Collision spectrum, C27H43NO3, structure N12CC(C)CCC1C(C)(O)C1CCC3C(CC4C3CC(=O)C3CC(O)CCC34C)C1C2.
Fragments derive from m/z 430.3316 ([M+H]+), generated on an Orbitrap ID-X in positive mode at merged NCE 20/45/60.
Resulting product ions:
m/z,intensidade,atribuição
91.054,21,C7H7+
93.069,22,
95.085,25,
98.096,142,C6H12N+
112.112,106,C7H14N+
175.148,21,C13H19+
412.321,1000,C27H42NO2+
430.332,965,C27H44NO3+
